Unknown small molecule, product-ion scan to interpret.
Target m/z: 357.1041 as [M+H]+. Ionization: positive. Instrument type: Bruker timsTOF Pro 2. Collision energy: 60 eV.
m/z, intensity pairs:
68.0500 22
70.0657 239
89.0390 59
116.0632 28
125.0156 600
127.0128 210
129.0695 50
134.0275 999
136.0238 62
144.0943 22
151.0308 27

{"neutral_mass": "356.0961", "precursor_ion": "C16H22ClN2O3S+", "diagnostic_ions": "125.0156 = chlorobenzyl; 70.0657 = pyrrolinium (proline/pyrrolidine immonium)", "formula": "C16H21ClN2O3S", "groups": "amide; sulfonamide; benzene ring; pyrrolidine; aryl chloride", "smiles": "O=C(CN1CCCS1(=O)=O)N1CCCC1Cc1ccccc1Cl"}
